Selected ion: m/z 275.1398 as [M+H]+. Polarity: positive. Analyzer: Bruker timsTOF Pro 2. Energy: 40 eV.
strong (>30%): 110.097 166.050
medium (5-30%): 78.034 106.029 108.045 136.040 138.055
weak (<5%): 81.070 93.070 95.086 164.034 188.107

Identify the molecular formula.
C15H18N2O3
Q: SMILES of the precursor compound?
COC(=O)c1cncc(C(=O)N2CC3CCCC3C2)c1
